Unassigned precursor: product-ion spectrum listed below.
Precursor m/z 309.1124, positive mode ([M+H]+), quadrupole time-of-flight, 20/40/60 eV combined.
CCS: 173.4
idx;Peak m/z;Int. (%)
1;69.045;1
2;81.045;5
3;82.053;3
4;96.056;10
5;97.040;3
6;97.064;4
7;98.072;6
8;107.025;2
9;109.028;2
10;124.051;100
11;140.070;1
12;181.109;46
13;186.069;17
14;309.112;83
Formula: C14H17ClN4O2
Smiles: CC(CNC(=O)Nc1cnn(C)c1)Oc1ccccc1Cl
Name: 1-[2-(2-chlorophenoxy)propyl]-3-(1-methyl-1H-pyrazol-4-yl)urea
